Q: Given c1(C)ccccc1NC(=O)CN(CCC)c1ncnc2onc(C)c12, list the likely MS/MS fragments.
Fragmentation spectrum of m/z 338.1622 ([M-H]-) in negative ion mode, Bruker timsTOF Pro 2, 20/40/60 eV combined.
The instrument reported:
338.1617 100
311.1514 28
231.0886 10
205.1092 38
191.0935 10
162.1033 14
161.0466 10
119.0483 17
Ion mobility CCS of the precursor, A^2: 193.4
